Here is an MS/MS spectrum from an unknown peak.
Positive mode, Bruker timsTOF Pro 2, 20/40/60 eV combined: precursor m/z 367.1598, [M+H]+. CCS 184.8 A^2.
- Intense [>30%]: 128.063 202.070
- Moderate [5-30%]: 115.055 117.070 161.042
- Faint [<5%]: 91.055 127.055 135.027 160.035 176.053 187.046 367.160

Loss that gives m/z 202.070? C8H11N3O
Give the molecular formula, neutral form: C20H22N4OS
Equivalents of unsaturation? 12
Functional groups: amide; benzene ring; thiazole; alkyne
Structure, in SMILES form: C#CCCC1(CCC(=O)NC(C)c2ccc(-c3csc(C)n3)cc2)N=N1
